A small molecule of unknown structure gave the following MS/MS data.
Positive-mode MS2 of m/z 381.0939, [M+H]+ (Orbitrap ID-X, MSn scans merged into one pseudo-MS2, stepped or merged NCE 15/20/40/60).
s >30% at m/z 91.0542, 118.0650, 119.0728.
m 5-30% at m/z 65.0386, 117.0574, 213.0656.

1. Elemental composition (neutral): C17H20N2O4S2
2. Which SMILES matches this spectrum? Cc1ccc(S(=O)(=O)N2CCc3ccccc32)c(C)c1NS(C)(=O)=O
3. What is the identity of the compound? N-[3-(2,3-dihydro-1H-indol-1-ylsulfonyl)-2,6-dimethylphenyl]methanesulfonamide
